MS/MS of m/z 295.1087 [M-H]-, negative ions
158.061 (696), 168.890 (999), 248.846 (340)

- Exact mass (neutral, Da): 296.1161
- Determine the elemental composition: C17H16N2O3
- For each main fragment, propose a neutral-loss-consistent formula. 158.061 C10H8NO-
- Propose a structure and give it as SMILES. O=C(O)CCc1c(C)c[nH]c1C=C1C(=O)Nc2ccccc21
- Which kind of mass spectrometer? Orbitrap ID-X
- CE: NCE 30
